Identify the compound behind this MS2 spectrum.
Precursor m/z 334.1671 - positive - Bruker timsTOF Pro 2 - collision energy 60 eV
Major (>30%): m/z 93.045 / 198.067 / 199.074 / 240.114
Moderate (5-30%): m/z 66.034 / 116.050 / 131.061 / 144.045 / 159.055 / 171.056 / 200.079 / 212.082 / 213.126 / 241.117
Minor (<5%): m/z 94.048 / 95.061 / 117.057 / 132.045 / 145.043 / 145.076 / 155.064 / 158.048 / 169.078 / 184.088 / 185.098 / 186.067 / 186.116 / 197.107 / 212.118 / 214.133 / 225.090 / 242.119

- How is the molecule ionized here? [M+H]+
- Best-fit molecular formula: C19H19N5O
- What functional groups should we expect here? amide, benzene ring, imidazole
- Deduced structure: Cc1cnc(C(=O)Nc2cccc(-c3cn4c(n3)CCCC4)c2)cn1
- Exam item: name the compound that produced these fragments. N-(3-{5H,6H,7H,8H-imidazo[1,2-a]pyridin-2-yl}phenyl)-5-methylpyrazine-2-carboxamide
